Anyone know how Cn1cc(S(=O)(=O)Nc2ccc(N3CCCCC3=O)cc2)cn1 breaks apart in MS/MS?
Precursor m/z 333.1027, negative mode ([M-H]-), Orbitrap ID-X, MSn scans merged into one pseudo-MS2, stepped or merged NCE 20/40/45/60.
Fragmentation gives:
63.9619: 6%
81.0453: 18%
104.0380: 6%
132.0329: 3%
132.0692: 2%
143.9990: 3%
145.0072: 3%
187.0875: 3%
188.0950: 28%
189.1031: 6%
240.1140: 9%
333.1023: 100%
